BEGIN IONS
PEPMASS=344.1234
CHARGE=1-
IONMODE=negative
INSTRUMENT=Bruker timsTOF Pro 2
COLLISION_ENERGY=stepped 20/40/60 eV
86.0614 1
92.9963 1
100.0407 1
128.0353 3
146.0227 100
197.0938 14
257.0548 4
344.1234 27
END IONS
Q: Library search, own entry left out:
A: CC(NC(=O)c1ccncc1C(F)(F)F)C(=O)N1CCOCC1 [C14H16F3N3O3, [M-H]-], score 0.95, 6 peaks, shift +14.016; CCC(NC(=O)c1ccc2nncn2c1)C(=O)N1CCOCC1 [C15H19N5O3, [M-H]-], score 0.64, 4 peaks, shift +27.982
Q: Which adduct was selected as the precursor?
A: [M-H]-
Q: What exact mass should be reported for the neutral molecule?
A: 345.1300
Q: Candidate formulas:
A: C15H18F3N3O3 (+1.9 ppm), C11H20N7O4P (-2.2 ppm), C9H19F3N7O2P (+4.9 ppm), C18H17F2N3O2 (+5.2 ppm), C8H24ClN9S2 (+6.4 ppm); 67 CHNOPSFCl formulas within 10 ppm
Q: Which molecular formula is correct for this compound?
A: C15H18F3N3O3
Q: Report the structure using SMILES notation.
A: FC(F)(F)c1ncccc1C(=O)NC(CC)C(=O)N1CCOCC1
Q: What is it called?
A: N-[1-(morpholin-4-yl)-1-oxobutan-2-yl]-2-(trifluoromethyl)pyridine-3-carboxamide
